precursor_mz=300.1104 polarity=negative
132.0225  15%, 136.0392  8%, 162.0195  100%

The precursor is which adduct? [M-H]-
Candidate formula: C14H15N5O3
What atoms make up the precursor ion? C14H14N5O3-
Annotate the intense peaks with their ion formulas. 162.0195 C8H4NO3-, 136.0392 C7H6NO2-
Compound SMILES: CN(C)c1ncncc1NC(=O)Cc1ccc([N+](=O)[O-])cc1
Instrument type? Bruker timsTOF Pro 2
Collision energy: 40 eV
Collision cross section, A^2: 175.1
